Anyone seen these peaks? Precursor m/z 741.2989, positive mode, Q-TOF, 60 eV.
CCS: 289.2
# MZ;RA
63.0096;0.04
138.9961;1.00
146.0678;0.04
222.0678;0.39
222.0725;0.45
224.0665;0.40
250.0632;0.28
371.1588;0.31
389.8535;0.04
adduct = [2M+H]+
formula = C21H23ClN2O2
smiles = CCc1ccc(NC(=O)C2CCN(C(=O)c3ccc(Cl)cc3)CC2)cc1
name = 1-(4-chlorobenzoyl)-N-(4-ethylphenyl)piperidine-4-carboxamide
